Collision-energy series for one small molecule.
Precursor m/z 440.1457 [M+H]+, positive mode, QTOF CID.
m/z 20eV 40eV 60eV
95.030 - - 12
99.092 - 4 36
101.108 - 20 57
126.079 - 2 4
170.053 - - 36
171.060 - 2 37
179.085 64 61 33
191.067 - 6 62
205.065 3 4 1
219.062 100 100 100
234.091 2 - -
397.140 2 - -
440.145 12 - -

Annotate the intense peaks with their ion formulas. 219.062 C13H9F2O+, 191.067 C12H9F2+, 171.060 C12H8F+, 101.108 C5H13N2+, 99.092 C5H11N2+. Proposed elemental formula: C20H23F2N3O4S. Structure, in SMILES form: CS(=O)(=O)N1CCCN(C(=O)NCc2ccc(Oc3ccccc3F)c(F)c2)CC1.
